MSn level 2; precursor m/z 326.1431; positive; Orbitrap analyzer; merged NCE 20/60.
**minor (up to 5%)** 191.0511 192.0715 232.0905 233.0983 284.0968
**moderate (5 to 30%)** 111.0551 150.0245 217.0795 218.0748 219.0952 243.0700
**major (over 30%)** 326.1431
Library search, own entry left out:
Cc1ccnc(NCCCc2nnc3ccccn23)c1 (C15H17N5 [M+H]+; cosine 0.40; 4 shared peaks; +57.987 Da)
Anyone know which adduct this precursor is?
[M+H]+
Formulas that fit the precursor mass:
C9H20F5N5S (-0.4 ppm), C17H19N5S (-0.9 ppm), C13H22ClF2N3O2 (-3.2 ppm); 19 CHNOPSFCl formulas within 5 ppm
Provide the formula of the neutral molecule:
C17H19N5S
Assign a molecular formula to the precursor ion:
C17H20N5S+
Write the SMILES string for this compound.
Cc1nc(NCc2cnccn2)c2c3c(sc2n1)CC(C)CC3
